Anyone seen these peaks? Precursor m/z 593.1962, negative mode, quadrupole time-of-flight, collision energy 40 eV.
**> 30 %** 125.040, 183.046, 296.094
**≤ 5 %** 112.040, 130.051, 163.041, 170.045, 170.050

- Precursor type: [2M-H]-
- What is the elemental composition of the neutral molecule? C14H16FNO5
- What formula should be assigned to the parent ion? C28H31F2N2O10-
- Structural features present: carboxylic acid, amide, benzene ring, morpholine, aryl fluoride
- Annotated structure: Cc1ccc(F)c(OCC(=O)N2CCOCC2C(=O)O)c1
